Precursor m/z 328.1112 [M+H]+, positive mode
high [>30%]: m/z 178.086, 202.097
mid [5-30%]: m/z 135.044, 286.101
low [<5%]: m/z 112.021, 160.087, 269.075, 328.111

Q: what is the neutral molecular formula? C17H17N3O2S. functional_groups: amide, benzene ring, thiophene. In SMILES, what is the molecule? CC(=O)Nc1ccc(C2=NN(C(C)=O)C(c3cccs3)C2)cc1. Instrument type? Orbitrap ID-X. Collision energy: NCE 30.
